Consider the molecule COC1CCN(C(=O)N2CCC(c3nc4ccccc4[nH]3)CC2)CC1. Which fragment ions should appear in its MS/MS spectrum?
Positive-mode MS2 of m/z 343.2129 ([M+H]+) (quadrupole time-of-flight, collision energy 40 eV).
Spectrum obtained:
70.066 7 C4H8N+
82.066 3 C5H8N+
84.081 5 C5H10N+
98.097 2 C6H12N+
110.061 2 C6H8NO+
114.056 4 C5H8NO2+
116.108 4 C6H14NO+
142.087 20 C7H12NO2+
157.077 2 C10H9N2+
158.084 6 C10H10N2+
185.108 20 C12H13N2+
228.114 100 C13H14N3O+
